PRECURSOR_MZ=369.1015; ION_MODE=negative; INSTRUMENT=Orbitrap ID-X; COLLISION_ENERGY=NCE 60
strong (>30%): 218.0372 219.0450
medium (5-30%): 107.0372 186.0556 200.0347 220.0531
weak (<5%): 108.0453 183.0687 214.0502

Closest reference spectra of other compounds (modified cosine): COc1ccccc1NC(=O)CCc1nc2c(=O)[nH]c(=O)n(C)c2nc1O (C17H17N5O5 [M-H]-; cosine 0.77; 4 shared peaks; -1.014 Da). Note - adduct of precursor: [M-H]-. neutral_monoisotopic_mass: 370.1084. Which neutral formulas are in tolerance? C20H19ClN2O3 (+1.0 ppm), C12H23ClN4O5S (+2.7 ppm), C18H18N4O3S (-3.2 ppm), C14H20ClN6O2P (+3.8 ppm), C14H14N10OS (+4.1 ppm); 62 CHNOPSFCl formulas within 5 ppm. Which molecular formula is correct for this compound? C20H19ClN2O3. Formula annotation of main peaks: 220.0531 C12H11ClNO-; 218.0372 C12H9ClNO-; 186.0556 C11H8NO2-. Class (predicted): Anilides. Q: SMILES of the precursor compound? COc1ccc(NC(=O)c2ccc(NC3=C(C)C(=O)CC3)c(Cl)c2)cc1.
